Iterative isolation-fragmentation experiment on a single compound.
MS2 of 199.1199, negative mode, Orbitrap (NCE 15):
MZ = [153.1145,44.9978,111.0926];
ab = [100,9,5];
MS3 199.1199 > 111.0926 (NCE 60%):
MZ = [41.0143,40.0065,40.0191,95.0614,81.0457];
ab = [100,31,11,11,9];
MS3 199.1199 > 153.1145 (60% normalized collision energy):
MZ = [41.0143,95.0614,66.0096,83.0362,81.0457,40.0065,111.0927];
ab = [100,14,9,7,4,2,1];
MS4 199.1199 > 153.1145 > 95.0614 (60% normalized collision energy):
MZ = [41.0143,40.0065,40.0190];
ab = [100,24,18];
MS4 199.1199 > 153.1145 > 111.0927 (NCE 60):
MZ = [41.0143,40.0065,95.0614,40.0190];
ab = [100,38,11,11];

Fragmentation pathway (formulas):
C8H15N4O2- -(C2H4N2O2)-> C6H11N2-
C8H15N4O2- -(CH2O2)-> C7H13N4- -(C2H6N2)-> C5H7N2-
C8H15N4O2- -(CH2O2)-> C7H13N4- -(CH2N2)-> C6H11N2-
1. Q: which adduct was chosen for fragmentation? [M+HCOO]-
2. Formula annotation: C7H14N4
3. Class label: Organic nitrogen compounds > Organonitrogen compounds > Guanidines
4. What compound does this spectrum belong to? Guancydine
5. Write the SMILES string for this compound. CCC(C)(C)N=C(N)NC#N
